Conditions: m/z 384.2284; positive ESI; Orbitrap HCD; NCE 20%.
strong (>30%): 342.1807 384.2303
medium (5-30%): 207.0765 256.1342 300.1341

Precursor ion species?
[M+H]+
Proposed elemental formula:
C22H29N3O3
Peak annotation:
342.1807 C19H24N3O3+; 300.1341 C16H18N3O3+; 256.1342 C16H18NO2+; 207.0765 C10H11N2O3+
Contained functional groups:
amide, benzene ring
Suggested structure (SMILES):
CC(Oc1ccc(C(=O)Nc2c(C(C)C)cccc2C(C)C)cc1)C(=O)NN
